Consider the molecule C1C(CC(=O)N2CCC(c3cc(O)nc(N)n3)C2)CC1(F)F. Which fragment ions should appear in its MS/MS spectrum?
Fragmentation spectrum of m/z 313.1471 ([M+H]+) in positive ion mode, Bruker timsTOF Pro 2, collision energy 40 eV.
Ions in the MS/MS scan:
#Mass, norm. int. %
77.021, 5
85.045, 9
108.045, 11
110.061, 8
122.061, 9
150.067, 15
152.082, 100
164.082, 13
181.109, 34
207.088, 22
256.108, 4
273.135, 5
